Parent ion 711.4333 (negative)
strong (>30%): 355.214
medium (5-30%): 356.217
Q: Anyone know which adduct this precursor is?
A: [2M-H]-
Q: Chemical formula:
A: C20H28N4O2
Q: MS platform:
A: Bruker timsTOF Pro 2
Q: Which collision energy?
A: 20 eV
Q: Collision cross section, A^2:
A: 269.8
